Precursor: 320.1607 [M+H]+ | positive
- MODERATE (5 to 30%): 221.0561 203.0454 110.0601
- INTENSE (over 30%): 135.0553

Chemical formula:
C16H21N3O4
Fragmentation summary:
203.0454 C10H7N2O3+, 135.0553 C7H7N2O+, 110.0601 C6H8NO+
Predicted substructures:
amide, pyridine, pyrimidine
Translate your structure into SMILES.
Cc1ccn2c(=O)c(C(=O)NCCCOC(C)C)c(O)nc2c1
Instrument:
Orbitrap ID-X
Energy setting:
NCE 60%
